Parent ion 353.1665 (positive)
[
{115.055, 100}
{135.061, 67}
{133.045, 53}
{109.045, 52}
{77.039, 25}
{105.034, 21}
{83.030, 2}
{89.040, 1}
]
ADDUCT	[M+H]+
NEUTRAL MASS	352.1587
FORMULA	C21H21FN2O2
DIAGNOSTIC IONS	109.045 = fluorobenzyl; 77.039 = phenyl
GROUPS	amide; benzene ring; piperazine; aryl fluoride
NAME	1-benzoyl-4-[1-(4-fluorophenyl)cyclopropanecarbonyl]piperazine
SMILES	O=C(c1ccccc1)N1CCN(C(=O)C2(c3ccc(F)cc3)CC2)CC1
INSTRUMENT	Bruker timsTOF Pro 2
COLLISION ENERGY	60 eV
CCS	185.4
